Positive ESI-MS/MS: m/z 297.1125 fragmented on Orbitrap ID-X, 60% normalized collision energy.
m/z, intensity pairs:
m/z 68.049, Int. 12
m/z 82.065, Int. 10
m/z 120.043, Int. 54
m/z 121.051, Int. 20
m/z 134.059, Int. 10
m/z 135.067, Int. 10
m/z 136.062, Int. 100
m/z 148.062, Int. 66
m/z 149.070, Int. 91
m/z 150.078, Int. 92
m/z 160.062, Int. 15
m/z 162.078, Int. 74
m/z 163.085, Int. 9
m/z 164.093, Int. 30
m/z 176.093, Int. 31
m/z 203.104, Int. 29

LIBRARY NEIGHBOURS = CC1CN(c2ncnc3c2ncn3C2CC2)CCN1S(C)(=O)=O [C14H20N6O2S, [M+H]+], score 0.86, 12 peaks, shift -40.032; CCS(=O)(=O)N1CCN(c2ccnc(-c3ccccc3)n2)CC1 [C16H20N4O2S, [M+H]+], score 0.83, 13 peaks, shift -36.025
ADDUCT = [M+H]+
NEUTRAL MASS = 296.1055
FORMULA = C11H16N6O2S
FRAGMENTS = 150.078 C6H8N5+; 149.070 C6H7N5+; 136.062 C5H6N5+
DIAGNOSTIC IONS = 136.062 = protonated adenine
GROUPS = sulfonamide, piperazine, imidazole, pyrimidine
SMILES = CC1CN(c2ncnc3nc[nH]c23)CCN1S(C)(=O)=O
NAME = 6-[(3S)-4-methanesulfonyl-3-methylpiperazin-1-yl]-7H-purine
